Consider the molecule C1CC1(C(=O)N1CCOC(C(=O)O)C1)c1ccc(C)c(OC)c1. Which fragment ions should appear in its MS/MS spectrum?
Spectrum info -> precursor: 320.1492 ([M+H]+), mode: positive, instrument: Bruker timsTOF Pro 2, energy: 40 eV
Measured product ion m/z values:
91.055	16
105.071	56
116.062	5
121.066	11
128.062	5
129.070	12
130.078	6
131.050	8
131.086	19
133.102	8
145.066	5
146.073	56
161.097	100
